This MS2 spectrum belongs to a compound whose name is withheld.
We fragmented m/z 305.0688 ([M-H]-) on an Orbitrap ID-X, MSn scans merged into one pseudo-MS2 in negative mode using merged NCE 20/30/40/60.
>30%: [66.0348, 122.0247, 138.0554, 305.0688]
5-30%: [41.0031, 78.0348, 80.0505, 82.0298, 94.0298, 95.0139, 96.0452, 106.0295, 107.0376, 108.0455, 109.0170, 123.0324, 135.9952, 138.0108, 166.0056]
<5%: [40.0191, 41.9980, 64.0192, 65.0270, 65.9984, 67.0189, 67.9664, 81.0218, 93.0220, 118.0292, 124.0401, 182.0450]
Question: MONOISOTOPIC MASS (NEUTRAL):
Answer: 306.0771
Question: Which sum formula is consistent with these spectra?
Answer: C15H15ClN2O3
Question: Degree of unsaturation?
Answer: 9
Question: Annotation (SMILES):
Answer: COc1cn(C)c(C(=O)NCc2ccc(Cl)cc2)cc1=O
